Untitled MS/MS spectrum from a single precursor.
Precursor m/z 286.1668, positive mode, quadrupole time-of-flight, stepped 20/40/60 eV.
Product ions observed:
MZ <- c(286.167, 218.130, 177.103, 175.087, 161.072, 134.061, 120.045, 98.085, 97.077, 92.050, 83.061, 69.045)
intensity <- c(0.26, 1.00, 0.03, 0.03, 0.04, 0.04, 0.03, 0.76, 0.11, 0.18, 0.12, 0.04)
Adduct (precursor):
[M+H]+
Which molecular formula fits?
C15H19N5O
Any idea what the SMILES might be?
c1c[nH]c(C2CN(C(=O)c3ncccc3C)CCN2C)n1
